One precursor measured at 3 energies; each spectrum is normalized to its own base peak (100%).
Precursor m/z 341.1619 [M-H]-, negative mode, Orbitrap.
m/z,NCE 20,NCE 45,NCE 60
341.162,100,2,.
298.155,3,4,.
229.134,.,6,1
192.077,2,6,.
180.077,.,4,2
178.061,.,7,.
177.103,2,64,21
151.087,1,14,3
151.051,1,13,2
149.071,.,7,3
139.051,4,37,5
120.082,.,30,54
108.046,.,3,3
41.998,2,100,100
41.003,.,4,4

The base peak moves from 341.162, C18H21N4O3-, at the lowest energy to 41.998, CNO-, at the highest.
- Exercise: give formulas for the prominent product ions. 177.103 C10H13N2O-, 151.087 C8H11N2O-, 151.051 C7H7N2O2-, 139.051 C6H7N2O2-, 120.082 C8H10N-, 41.998 CNO-
- what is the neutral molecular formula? C18H22N4O3
- Any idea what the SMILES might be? Cc1cc(C)cc(NC(=O)CN2CCC(c3cc(=O)[nH]c(=O)[nH]3)C2)c1
